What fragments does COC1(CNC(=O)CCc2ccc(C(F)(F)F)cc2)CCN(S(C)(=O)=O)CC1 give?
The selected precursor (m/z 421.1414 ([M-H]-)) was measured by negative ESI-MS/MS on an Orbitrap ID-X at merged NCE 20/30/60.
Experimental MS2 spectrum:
# MEDIUM (5-30%)
41.998,189.070,216.063
# STRONG (above 30% of base peak)
63.962,78.985,93.996,389.115,421.141
